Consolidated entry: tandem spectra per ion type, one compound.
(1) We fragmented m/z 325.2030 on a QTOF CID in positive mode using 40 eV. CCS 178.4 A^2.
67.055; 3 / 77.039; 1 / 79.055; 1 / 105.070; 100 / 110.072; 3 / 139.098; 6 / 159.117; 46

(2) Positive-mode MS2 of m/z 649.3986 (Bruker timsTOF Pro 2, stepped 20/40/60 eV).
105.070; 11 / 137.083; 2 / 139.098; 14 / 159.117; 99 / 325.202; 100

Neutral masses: 324.1957 from 325.2030 as [M+H]+; 324.1957 from 649.3986 as [2M+H]+.
FORMULA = C19H24N4O
FRAGMENTS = from the [M+H]+ precursor, 159.117 C12H15+; 139.098 C6H11N4+; 105.070 C8H9+; 67.055 C5H7+
SMILES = C1CCCC1(C(=O)N1CCC(c2nnc[nH]2)C1)c1cccc(C)c1
